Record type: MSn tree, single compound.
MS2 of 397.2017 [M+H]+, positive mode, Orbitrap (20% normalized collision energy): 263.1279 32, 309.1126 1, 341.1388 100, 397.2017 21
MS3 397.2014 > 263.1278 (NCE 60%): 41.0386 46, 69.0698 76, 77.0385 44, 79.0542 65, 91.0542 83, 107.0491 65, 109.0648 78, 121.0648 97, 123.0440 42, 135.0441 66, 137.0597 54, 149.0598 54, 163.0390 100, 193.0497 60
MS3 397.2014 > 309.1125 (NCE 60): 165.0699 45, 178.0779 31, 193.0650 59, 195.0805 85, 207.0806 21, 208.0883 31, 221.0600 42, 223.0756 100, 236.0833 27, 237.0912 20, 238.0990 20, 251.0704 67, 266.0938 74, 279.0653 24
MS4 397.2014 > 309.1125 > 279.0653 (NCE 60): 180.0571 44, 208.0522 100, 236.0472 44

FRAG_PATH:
C24H29O5+ -(C9H10O)-> C15H19O4+
C24H29O5+ -(C5H12O)-> C19H17O4+ -(C2H6)-> C17H11O4+
Q: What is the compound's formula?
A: C24H28O5
Q: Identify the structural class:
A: Phenylpropanoids and polyketides > Linear 1,3-diarylpropanoids > Chalcones and dihydrochalcones
Q: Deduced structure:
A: COc1ccc(C=CC(=O)c2c(OC)cc(OC)c(CC=C(C)C)c2OC)cc1
